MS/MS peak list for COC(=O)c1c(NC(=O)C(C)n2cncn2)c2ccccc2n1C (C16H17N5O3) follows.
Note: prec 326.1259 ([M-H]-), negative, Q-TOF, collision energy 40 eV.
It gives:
+++, 30-100%: 215.0463 / 235.0867
++, 5-30%: 234.0787 / 68.0256 / 200.0229 / 120.0441 / 188.0591 / 156.0329 / 250.1097 / 206.0723
+, 0-5%: 133.0523 / 171.0568
